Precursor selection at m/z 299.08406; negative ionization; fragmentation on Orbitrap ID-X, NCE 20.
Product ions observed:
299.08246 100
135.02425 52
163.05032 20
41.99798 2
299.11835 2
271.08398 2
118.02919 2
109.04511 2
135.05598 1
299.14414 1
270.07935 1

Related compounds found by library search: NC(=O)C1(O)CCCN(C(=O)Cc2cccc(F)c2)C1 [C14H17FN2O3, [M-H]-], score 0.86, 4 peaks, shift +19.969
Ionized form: [M-H]-
Formula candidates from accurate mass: C10H21ClN2O4S (+0.9 ppm), C16H13FN2O3 (+1.1 ppm), C10H19Cl2FN4O (-2.2 ppm); 25 CHNOPSFCl formulas within 5 ppm
What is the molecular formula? C16H13FN2O3
Identify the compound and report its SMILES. O=C(Cc1ccc(F)cc1)NN=Cc1ccc2c(c1)OCO2
